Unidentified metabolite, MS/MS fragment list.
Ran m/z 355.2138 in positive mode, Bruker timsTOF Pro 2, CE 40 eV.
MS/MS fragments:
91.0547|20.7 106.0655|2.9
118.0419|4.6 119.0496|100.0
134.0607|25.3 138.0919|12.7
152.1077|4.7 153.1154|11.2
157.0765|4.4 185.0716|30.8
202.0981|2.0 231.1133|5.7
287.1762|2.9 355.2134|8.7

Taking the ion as [M+H]+, the neutral mass is 355.2138 - 1.0073 = 354.2065 Da.
Only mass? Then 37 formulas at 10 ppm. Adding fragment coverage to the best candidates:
C17H27FN4O3 -0.6 ppm, 80%
C20H26N4O2 +2.7 ppm, 100%
C15H27ClN8 +5.1 ppm, 82%
C13H23FN10O +7.0 ppm, 83%
Highest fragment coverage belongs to C20H26N4O2, which deviates by +2.7 ppm and has RDBE 10.
Assign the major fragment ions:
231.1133 C13H15N2O2+, loss of C7H12N2
185.0716 C11H9N2O+, loss of C9H18N2O
157.0765 C10H9N2+, loss of C10H18N2O2
152.1077 C9H14NO+, loss of C11H13N3O
138.0919 C8H12NO+, loss of C12H15N3O
134.0607 C8H8NO+, loss of C12H19N3O
119.0496 C8H7O+, loss of C12H20N4O
91.0547 C7H7+, loss of C13H20N4O2; benzyl/tropylium
Rough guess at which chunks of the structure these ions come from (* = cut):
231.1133 *Cc1cccc(C(=O)NC2CCC(=O)NC2*)c1
185.0716 *C(=O)c1cccc(Cn2ccnc2)c1
157.0765 *c1cccc(Cn2ccnc2)c1
152.1077 *C1CCC(=O)NC1C(C)(C)C
Solution: N-[(2S,3R)-2-tert-butyl-6-oxopiperidin-3-yl]-3-[(1H-imidazol-1-yl)methyl]benzamide (C20H26N4O2), SMILES CC(C)(C)C1NC(=O)CCC1NC(=O)c1cccc(Cn2ccnc2)c1.
